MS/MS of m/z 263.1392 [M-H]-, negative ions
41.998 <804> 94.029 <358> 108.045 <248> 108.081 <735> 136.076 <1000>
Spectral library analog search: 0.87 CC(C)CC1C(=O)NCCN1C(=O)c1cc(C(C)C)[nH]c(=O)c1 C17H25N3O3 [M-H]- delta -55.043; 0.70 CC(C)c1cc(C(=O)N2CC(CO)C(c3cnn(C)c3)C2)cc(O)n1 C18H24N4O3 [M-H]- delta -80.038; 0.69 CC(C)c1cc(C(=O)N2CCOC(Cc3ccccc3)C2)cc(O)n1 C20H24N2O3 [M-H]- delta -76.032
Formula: C14H20N2O3
Interpreted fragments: 136.076 C8H10NO-, 108.081 C7H10N-, 108.045 C6H6NO-, 94.029 C5H4NO-, 41.998 CNO-
What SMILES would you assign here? CC(C)c1cc(C(=O)NC2(C)CCOC2)cc(=O)[nH]1
Which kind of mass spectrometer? Orbitrap ID-X
Collision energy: 60% (normalized)
